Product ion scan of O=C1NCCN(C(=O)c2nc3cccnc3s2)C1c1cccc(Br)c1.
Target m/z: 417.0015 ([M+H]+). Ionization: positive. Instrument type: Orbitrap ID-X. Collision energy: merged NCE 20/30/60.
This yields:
97.0105 328
98.0138 112
104.0619 163
137.0167 199 C6H5N2S+
153.0117 103
156.0681 124 C10H8N2+
162.0120 178 C7H4N3S+
181.0066 261
182.9804 105
184.0632 464 C11H8N2O+
205.0543 204 C9H9N4S+
206.0383 999 C9H8N3OS+
252.9972 129 C10H10BrN2O+
262.9815 159 C11H8BrN2O+
280.9922 153 C11H10BrN2O2+
417.0011 237 C17H14BrN4O2S+
